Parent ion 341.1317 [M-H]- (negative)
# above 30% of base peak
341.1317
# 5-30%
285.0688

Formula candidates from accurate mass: C14H23ClN6S (-1.1 ppm), C16H26ClF3S (-1.8 ppm), C9H20F2N8O2S (-2.4 ppm), C19H19FN2O3 (+2.9 ppm), C15H18N8S (+4.3 ppm); 33 CHNOPSFCl formulas within 5 ppm
Molecular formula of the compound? C19H19FN2O3
Annotated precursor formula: C19H18FN2O3-
MS2 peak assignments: 285.0688 C15H10FN2O3-
Please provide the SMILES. CN1C(=O)C(C)(C)COc2cc(NC(=O)c3cccc(F)c3)ccc21
Which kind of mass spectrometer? Orbitrap ID-X
CE: NCE 20
